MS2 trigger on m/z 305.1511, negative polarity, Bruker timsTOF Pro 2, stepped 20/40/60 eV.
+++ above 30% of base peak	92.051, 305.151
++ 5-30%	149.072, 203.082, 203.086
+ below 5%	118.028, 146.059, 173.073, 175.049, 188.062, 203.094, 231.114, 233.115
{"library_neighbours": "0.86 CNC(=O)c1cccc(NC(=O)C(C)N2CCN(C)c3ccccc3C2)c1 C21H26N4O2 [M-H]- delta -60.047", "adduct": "[M-H]-", "formula": "C16H22N2O4", "precursor_ion": "C16H21N2O4-", "fragments": "203.094 C12H13NO2-; 203.082 C11H11N2O2-; 149.072 C8H9N2O-; 92.051 C6H6N-", "rdbe": "7", "smiles": "CNC(=O)c1ccc(NC(=O)C(C)OCC2CCCO2)cc1", "name": "N-methyl-4-{2-[(oxolan-2-yl)methoxy]propanamido}benzamide"}
